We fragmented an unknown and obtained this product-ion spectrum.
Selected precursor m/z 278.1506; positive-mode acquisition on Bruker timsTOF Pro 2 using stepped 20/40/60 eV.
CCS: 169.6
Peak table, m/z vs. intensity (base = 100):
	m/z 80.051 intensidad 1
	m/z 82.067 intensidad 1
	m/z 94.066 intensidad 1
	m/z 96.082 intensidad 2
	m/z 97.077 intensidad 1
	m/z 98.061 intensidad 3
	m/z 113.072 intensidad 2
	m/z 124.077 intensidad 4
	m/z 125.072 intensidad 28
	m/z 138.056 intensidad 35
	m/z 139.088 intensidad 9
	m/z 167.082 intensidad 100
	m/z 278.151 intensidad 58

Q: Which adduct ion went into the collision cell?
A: [M+H]+
Q: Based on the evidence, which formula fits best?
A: C14H19N3O3
Q: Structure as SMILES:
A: CC(C)c1cc(C(=O)N2CCN3C(=O)CCC3C2)no1
